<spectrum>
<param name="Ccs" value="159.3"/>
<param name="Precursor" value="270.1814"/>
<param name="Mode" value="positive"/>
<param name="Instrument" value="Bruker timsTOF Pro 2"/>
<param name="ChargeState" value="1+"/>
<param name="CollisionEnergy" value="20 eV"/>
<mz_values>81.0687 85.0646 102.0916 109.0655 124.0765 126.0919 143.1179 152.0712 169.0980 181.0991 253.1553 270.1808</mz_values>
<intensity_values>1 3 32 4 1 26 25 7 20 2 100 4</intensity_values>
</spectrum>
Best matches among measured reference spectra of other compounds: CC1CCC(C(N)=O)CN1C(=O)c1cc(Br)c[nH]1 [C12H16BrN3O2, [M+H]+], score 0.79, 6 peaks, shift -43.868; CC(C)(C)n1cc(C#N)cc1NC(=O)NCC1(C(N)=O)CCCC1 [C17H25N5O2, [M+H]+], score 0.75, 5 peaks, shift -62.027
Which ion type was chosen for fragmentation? [M+H]+
Proposed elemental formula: C13H23N3O3
Assign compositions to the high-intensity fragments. 253.1553 C13H21N2O3+, 169.0980 C8H13N2O2+, 152.0712 C8H10NO2+, 143.1179 C7H15N2O+, 126.0919 C7H12NO+, 109.0655 C7H9O+, 102.0916 C5H12NO+
Translate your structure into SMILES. NC(=O)C1CCCCC1NC(=O)NCC1CCCO1
